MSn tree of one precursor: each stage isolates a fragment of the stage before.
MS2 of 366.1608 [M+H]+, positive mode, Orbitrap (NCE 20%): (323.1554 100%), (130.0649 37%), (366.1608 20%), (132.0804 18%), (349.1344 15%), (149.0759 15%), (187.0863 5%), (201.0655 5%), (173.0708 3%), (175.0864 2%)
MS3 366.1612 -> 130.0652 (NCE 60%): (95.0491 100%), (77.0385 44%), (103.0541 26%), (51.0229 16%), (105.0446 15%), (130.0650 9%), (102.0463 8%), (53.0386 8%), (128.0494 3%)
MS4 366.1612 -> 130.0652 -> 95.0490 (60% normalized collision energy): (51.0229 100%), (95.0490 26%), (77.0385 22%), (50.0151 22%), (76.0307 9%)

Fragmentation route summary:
C21H21FN3O2+ -(C12H13FN2O2)-> C9H8N+
Neutral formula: C21H20FN3O2. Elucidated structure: NC(=O)c1cn(CC(=O)N2CCCC2c2ccc(F)cc2)c2ccccc12.
